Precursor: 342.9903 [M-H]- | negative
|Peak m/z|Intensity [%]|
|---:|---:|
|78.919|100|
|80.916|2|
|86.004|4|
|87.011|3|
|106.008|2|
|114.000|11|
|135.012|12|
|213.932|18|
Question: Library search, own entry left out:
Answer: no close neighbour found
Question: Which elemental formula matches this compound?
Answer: C13H11BrF2N2O2
Question: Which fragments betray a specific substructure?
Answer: 78.919 = bromide
Question: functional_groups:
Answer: amide; benzene ring; aryl fluoride; aryl bromide
Question: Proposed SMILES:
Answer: Cc1noc(C)c1CC(=O)Nc1cc(Br)c(F)cc1F
Question: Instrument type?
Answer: Bruker timsTOF Pro 2
Question: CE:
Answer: 60 eV
Question: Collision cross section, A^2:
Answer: 166.2
